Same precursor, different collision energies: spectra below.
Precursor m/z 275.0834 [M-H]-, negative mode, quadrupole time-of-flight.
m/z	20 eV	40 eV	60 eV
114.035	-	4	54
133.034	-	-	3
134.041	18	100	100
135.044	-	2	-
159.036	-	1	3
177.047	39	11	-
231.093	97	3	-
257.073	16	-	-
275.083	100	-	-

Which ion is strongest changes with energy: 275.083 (C14H12FN2O3-) at the low end, 134.041 (C8H5FN-) at the high end.
Fragments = 257.073 C14H10FN2O2-, 231.093 C13H12FN2O-, 177.047 C9H6FN2O-, 134.041 C8H5FN-, 114.035 C8H4N-
Formula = C14H13FN2O3
Name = 1-(5-fluoro-1H-indole-2-carbonyl)pyrrolidine-3-carboxylic acid
Smiles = O=C(O)C1CCN(C(=O)c2cc3cc(F)ccc3[nH]2)C1
